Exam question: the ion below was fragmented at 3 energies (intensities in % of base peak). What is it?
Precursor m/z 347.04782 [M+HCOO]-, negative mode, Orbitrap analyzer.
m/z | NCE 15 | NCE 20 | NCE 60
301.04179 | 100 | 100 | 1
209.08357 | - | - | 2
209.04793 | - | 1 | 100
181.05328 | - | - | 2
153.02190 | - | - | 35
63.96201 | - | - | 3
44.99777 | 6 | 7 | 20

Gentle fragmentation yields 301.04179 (C12H14ClN2O3S-) as the main ion, while stronger fragmentation makes 209.04793 (C10H10ClN2O-) the main ion.
FORMULA: C12H15ClN2O3S
SMILES: CCC(=O)Nc1ccc(Cl)c(N2CCCS2(=O)=O)c1
